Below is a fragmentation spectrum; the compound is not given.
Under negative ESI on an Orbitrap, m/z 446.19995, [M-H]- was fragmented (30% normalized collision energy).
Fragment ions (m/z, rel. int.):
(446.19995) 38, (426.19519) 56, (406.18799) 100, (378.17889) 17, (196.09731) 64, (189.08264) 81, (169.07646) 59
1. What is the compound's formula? C22H27F2N5O3
2. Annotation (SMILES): CC(F)(F)c1ccc(Cn2cc(CCNC(=O)C34CCC(C(=O)O)(CC3)CC4)nn2)nc1
